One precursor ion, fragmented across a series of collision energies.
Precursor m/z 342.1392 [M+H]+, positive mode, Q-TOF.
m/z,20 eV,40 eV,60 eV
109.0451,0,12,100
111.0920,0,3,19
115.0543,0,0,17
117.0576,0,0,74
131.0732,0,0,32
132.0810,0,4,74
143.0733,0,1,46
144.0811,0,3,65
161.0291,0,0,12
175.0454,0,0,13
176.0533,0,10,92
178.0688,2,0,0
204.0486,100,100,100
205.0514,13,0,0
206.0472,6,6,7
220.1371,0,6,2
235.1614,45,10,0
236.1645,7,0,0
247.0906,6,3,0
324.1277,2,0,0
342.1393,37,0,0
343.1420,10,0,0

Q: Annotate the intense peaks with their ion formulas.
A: 204.0486 C11H10NOS+; 176.0533 C10H10NS+; 175.0454 C10H9NS+; 161.0291 C9H7NS+
Q: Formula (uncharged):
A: C17H19N5OS
Q: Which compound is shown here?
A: 3,4,6-trimethyl-N-{2-[(pyrazin-2-yl)amino]ethyl}thieno[2,3-b]pyridine-2-carboxamide
Q: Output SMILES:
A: C(=O)(NCCNc1cnccn1)c1sc2nc(C)cc(C)c2c1C
